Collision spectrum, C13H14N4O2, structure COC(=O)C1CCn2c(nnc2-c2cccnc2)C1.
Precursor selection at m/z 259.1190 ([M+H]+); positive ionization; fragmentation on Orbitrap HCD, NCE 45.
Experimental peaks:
peak_mz <- c(59.0491, 68.0494, 95.0604, 96.0443, 105.0447, 197.0823, 199.0979, 259.1191)
y <- c(0.06, 0.08, 0.13, 0.08, 0.08, 0.05, 1.00, 0.35)
